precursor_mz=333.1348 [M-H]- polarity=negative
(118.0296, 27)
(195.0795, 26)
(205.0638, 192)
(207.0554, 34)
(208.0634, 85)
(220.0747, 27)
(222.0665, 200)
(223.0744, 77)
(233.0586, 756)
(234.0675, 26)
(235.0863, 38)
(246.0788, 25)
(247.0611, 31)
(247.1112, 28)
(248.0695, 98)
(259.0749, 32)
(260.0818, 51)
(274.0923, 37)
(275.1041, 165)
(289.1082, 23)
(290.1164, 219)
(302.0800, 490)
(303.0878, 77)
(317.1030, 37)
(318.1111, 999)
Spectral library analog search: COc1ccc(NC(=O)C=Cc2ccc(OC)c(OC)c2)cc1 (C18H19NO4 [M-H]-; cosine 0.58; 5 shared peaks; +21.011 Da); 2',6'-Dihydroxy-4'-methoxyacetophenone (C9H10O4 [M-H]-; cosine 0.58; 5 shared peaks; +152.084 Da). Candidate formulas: C9H24F2N6OS2 (-0.1 ppm), C19H18N4O2 (-2.7 ppm), C12H18N10S (-4.7 ppm); 28 CHNOPSFCl formulas within 5 ppm. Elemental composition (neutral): C19H18N4O2. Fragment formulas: 318.1111 C18H14N4O2-; 302.0800 C17H10N4O2-; 275.1041 C17H13N3O-; 208.0634 C13H8N2O-; 205.0638 C13H7N3-. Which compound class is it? Phenylbenzimidazoles. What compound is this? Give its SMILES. COc1ccc(-c2nc3ccc(C4=NNC(=O)CC4C)cc3[nH]2)cc1. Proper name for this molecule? pimobendan. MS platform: Orbitrap ID-X. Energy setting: NCE 60%.
